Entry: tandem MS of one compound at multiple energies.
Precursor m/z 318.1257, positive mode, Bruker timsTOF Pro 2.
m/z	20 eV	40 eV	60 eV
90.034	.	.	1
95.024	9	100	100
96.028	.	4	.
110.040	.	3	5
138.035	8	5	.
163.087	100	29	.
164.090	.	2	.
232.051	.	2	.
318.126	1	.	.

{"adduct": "[M+H]+", "fragments": "95.024 C4H3N2O+", "formula": "C16H16FN3O3", "smiles": "O=C(O)c1ccc(F)c(NC(=O)c2ccn(C3CCCC3)n2)c1"}
